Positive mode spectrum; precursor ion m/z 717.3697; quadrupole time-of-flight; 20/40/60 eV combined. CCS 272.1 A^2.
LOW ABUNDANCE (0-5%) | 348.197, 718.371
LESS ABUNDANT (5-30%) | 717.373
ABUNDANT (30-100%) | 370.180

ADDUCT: [2M+Na]+
FORMULA: C20H26FNO3
